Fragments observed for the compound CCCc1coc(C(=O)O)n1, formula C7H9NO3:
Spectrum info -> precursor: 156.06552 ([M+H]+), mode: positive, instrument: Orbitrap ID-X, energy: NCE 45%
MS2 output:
30-100%:
55.05394
5-30%:
156.06497 [C7H10NO3+] / 83.03612 [C4H5NO+] / 82.06464 [C5H8N+] / 67.04127 [C4H5N+] / 53.03831 / 80.04895 [C5H6N+]
0-5%:
42.03364 [C2H4N+] / 65.03816
